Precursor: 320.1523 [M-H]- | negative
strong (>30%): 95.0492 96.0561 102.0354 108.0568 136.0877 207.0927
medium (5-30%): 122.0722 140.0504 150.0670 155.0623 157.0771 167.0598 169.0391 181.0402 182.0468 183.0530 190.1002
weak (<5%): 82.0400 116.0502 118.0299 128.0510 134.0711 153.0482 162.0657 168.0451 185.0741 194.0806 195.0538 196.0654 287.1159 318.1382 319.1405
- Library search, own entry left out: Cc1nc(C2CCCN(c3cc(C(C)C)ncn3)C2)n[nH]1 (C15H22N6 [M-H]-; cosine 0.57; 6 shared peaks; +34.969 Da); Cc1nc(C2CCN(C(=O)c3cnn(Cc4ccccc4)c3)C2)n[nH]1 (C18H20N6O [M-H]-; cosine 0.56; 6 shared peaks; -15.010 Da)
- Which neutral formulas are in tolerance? C15H28FNOS2 (-0.2 ppm), C18H19N5O (+1.9 ppm), C7H22ClF2N9O (-2.5 ppm); 26 CHNOPSFCl formulas within 10 ppm
- Top-ranked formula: C18H19N5O
- Precursor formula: C18H18N5O-
- Annotate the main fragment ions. 207.0927 C14H11N2-, 150.0670 C7H8N3O-, 136.0877 C7H10N3-, 122.0722 C6H8N3-, 108.0568 C5H6N3-, 102.0354 C7H4N-, 96.0561 C4H6N3-, 95.0492 C6H7O-
- Identify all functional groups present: amide; nitrile; benzene ring
- Assigned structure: Cc1nnc2n1CC(C(=O)NC1(c3ccc(C#N)cc3)CC1)CC2
- MS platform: Bruker timsTOF Pro 2
- CE: 40 eV
- CCS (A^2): 183.3
